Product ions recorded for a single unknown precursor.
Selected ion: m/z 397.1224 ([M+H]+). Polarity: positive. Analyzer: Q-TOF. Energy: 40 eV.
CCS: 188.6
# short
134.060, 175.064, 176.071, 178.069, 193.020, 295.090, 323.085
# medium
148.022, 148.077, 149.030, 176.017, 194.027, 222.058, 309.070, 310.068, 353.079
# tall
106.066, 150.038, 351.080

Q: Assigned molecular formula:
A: C21H20N2O4S
Q: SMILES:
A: CCOC(=O)c1cc2cc(NC(=O)Cc3ccc(NC(C)=O)cc3)ccc2s1
